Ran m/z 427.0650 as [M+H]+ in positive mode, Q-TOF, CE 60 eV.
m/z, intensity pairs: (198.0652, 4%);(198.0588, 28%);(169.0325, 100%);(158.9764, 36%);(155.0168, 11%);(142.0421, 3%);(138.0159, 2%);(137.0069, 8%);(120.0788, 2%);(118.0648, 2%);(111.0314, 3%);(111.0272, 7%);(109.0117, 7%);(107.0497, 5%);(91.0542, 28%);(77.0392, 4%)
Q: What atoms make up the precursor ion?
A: C19H21Cl2N2O3S+
Q: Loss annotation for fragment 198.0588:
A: C10H9Cl2NO
Q: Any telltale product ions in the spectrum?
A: 91.0542 = benzyl/tropylium; 77.0392 = phenyl
Q: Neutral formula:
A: C19H20Cl2N2O3S
Q: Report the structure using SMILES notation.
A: CC(Cc1ccc(Cl)cc1Cl)NC(=O)N1CCS(=O)(=O)c2ccccc2C1
Q: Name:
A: N-[1-(2,4-dichlorophenyl)propan-2-yl]-1,1-dioxo-2,3,4,5-tetrahydro-1lambda6,4-benzothiazepine-4-carboxamide
